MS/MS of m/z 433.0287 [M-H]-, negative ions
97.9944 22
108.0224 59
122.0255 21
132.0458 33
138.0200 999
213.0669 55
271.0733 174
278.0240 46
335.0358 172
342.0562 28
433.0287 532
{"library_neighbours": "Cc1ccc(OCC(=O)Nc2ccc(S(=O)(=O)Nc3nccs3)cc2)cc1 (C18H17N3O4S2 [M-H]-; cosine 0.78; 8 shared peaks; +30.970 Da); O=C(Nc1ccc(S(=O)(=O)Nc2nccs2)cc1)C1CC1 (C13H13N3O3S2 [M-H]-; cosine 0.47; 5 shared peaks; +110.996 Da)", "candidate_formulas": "C17H14N4O6S2 (+1.2 ppm), C17H18Cl2FN2O4P (-1.3 ppm), C14H15FN4O7S2 (-1.5 ppm); 372 CHNOPSFCl formulas within 10 ppm", "formula": "C17H14N4O6S2", "smiles": "c1cc(OCC(=O)Nc2ccc(S(=O)(=O)Nc3nccs3)cc2)ccc1[N+](=O)[O-]", "instrument": "Bruker timsTOF Pro 2", "collision_energy": "stepped 20/40/60 eV", "ccs": "195.6"}
